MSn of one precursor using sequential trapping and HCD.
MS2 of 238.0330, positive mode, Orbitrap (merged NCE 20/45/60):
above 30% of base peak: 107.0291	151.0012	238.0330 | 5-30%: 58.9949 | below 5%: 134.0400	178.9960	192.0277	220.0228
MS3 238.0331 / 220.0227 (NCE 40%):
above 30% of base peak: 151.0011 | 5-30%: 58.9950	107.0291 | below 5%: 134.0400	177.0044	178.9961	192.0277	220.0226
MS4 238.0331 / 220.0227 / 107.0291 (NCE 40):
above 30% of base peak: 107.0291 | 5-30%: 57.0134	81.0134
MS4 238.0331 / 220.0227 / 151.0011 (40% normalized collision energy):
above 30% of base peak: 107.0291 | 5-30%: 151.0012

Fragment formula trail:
C11H9FNO2S+, minus H2O gives C11H7FNOS+
Q: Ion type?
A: [M+H]+
Q: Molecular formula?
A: C11H8FNO2S
Q: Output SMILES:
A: Cc1nc(C(=O)O)c(-c2ccc(F)cc2)s1
